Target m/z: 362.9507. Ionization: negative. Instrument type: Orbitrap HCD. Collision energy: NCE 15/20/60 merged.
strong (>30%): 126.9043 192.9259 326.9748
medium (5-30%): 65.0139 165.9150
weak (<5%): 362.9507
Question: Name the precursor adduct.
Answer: [M+Cl]-
Question: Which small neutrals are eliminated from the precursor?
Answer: ClH (hydrogen chloride) to 326.9748
Question: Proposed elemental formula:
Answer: C10H9IN4O
Question: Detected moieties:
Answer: amide, pyridine, pyrazole
Question: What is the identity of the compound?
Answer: 4-iodo-N-(2-pyridinylmethyl)-1H-pyrazole-3-carboxamide
Question: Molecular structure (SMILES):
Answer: O=C(NCc1ccccn1)c1[nH]ncc1I
